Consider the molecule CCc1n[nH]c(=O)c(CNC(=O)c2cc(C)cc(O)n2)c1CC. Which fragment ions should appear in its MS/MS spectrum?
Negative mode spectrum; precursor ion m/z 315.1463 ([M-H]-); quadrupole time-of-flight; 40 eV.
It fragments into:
Product m/z: 108.0461 133.0406 150.0678 151.0521 151.0879 286.1065
Int.: 100 3 12 44 14 8
annotation: [C6H6NO-] [C7H5N2O-] [C7H8N3O-] [C7H7N2O2-] [C8H11N2O-] [C14H14N4O3-]
Ion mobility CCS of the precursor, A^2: 182.3
